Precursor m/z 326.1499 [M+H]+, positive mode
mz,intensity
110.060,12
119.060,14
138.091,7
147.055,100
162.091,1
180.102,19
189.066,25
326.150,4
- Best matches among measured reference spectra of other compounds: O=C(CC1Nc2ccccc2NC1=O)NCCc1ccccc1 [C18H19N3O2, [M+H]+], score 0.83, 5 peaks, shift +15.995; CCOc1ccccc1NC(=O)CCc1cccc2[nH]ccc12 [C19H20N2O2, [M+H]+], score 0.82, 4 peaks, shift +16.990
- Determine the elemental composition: C18H19N3O3
- What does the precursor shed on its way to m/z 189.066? C8H11NO
- Unsaturation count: 11
- Give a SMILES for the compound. CCOc1ccc(NC(=O)CC2Nc3ccccc3NC2=O)cc1
- Instrument: Orbitrap ID-X
- CE: merged NCE 15/20/60
